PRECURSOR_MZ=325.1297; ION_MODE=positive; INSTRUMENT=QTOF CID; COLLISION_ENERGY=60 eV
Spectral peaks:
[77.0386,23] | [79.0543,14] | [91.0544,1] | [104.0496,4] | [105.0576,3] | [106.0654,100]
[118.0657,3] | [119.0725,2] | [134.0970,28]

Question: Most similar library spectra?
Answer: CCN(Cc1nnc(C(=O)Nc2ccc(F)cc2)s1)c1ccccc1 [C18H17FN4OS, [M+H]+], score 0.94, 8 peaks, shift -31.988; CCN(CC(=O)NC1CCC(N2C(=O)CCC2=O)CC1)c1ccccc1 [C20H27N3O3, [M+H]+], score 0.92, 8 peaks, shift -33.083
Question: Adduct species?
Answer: [M+H]+
Question: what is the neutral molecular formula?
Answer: C17H16N4O3
Question: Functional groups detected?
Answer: aniline nitrogen; nitro; benzene ring
Question: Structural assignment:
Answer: CCN(Cc1nc(-c2cccc([N+](=O)[O-])c2)no1)c1ccccc1
Question: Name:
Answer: N-ethyl-N-{[3-(3-nitrophenyl)-1,2,4-oxadiazol-5-yl]methyl}aniline
